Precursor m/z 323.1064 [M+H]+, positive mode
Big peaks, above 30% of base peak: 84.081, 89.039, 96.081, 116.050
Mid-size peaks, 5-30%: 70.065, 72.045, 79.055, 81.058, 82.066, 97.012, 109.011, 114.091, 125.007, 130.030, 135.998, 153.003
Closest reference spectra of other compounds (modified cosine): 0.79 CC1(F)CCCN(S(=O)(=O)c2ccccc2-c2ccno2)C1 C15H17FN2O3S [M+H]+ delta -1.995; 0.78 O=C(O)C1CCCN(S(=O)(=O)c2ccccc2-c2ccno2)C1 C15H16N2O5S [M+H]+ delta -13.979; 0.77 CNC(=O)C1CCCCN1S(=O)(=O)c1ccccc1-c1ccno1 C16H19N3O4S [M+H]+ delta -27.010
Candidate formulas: C13H12F2N6O2 (+0.4 ppm), C15H18N2O4S (+1.2 ppm), C14H20ClFO5 (+2.5 ppm), C9H19N6O3PS (+4.4 ppm), C11H18N2O9 (-6.5 ppm); 67 CHNOPSFCl formulas within 10 ppm
Formula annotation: C15H18N2O4S
Resolved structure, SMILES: C1CCN(S(=O)(=O)c2ccccc2-c2ccno2)CC1CO
Library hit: {1-[2-(1,2-oxazol-5-yl)benzenesulfonyl]piperidin-3-yl}methanol
MS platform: Bruker timsTOF Pro 2
CE: 60 eV
Collision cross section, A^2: 161.6
